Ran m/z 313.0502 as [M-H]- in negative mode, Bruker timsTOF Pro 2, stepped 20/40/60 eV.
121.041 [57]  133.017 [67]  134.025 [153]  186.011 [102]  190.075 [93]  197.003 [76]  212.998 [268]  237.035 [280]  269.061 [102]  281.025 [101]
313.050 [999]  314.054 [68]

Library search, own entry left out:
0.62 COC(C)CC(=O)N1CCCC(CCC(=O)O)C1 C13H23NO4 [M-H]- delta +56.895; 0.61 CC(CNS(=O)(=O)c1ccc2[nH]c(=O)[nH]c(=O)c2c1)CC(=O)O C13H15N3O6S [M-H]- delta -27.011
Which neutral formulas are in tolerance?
C12H14N2O6S (+0.7 ppm), C13H7FN6O3 (+3.5 ppm), C10H11ClF4N4O (+5.5 ppm), C8H15F5N2OS2 (+9.2 ppm); 84 CHNOPSFCl formulas within 10 ppm
Formula:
C12H14N2O6S
For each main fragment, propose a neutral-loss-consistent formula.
281.025 C11H9N2O5S-; 269.061 C11H13N2O4S-; 237.035 C10H9N2O3S-; 212.998 C7H5N2O4S-; 186.011 C6H6N2O3S-
What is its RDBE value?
7
Proposed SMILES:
S(N)(=O)(=O)c1ccc(OC)c(NC(=O)C2CC2C(=O)O)c1
